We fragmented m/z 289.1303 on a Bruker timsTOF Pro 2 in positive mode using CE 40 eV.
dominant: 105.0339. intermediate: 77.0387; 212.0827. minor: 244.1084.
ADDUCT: [M+H]+
NEUTRAL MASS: 288.1222
FORMULA: C14H16N4O3
SMILES: COC1CC(C(N)=O)N(c2noc(-c3ccccc3)n2)C1
